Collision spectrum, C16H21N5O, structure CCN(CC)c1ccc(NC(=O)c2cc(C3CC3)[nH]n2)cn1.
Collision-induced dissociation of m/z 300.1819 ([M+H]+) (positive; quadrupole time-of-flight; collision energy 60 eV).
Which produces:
77.040 = 29; 80.051 = 3; 81.046 = 10; 93.046 = 7; 94.053 = 4; 95.061 = 8; 109.065 = 21; 109.077 = 8; 119.025 = 13; 121.040 = 8; 122.073 = 50; 123.056 = 6; 135.056 = 100; 136.053 = 25; 136.088 = 6; 148.052 = 52; 162.067 = 7; 164.082 = 7; 227.094 = 7; 256.121 = 12
CCS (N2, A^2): 180.8
